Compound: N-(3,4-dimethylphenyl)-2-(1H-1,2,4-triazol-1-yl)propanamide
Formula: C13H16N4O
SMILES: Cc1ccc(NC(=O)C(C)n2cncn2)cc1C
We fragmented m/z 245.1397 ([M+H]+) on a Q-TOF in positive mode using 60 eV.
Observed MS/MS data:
77.039 33
91.055 57
105.071 25
115.055 27
117.060 38
118.067 47
132.081 100
133.089 47
Collision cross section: 164.7
